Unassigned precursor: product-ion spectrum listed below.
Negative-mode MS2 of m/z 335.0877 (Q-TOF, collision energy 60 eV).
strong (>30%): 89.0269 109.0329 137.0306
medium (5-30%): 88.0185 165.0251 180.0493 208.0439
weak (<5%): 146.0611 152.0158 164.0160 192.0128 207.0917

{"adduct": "[M-H]-", "formula": "C16H17FN2O3S", "smiles": "c1(C)cc(NC(C)=O)cc(C)c1S(=O)(=O)Nc1ccccc1F"}
